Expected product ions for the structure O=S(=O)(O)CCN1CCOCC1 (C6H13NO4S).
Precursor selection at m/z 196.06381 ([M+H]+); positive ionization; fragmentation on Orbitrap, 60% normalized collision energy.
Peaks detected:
(42.03380 17)
(44.04944 4)
(45.03345 9)
(56.04938 26)
(57.05721 13)
(68.04939 2)
(70.06498 43)
(72.08063 6)
(84.08067 6)
(86.00346 3)
(86.05992 11)
(87.06773 11)
(100.07561 100)
(114.09133 9)
